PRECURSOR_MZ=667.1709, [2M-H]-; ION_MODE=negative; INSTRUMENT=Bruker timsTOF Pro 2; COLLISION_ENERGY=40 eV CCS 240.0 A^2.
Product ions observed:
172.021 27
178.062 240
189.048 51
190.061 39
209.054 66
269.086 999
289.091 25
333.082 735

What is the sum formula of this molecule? C12H13F3N4O4. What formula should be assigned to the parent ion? C24H25F6N8O8-. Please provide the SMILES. O=C(O)Cn1ccc(NC(=O)C2CC(=O)N(CC(F)(F)F)C2)n1.
